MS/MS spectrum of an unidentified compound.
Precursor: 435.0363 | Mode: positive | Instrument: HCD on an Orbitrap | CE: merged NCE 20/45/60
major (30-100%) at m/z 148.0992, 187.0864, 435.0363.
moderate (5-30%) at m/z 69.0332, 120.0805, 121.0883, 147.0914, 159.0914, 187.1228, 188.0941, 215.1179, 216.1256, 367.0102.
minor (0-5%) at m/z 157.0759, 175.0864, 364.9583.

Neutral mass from [M+H]+: 435.0363 - 1.0073 = 434.0290 Da.
Elemental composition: C19H19BrN2O3S, -2.2 ppm, RDBE 11.
Product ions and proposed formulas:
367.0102 C15H16BrN2O2S+, loss of C4H4O
215.1179 C13H15N2O+, loss of C6H5BrO2S
187.0864 C11H11N2O+, loss of C8H9BrO2S
148.0992 C9H12N2+, loss of C10H8BrO3S
147.0914 C9H11N2+, loss of C10H9BrO3S
120.0805 C8H10N+, loss of C11H10BrNO3S
69.0332 C4H5O+, loss of C15H15BrN2O2S
Each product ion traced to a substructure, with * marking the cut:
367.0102 *N1CCCc2ccc(NS(=O)(=O)c3ccc(Br)cc3)cc21
215.1179 *Nc1ccc2c(c1)N(C(=O)C1CC1)CCC2
148.0992 *Nc1ccc2c(c1)N(*)CCC2
147.0914 *Nc1ccc2c(c1)N(*)CCC2
The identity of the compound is O=C(C1CC1)N1CCCc2ccc(NS(=O)(=O)c3ccc(Br)cc3)cc21, formula C19H19BrN2O3S.
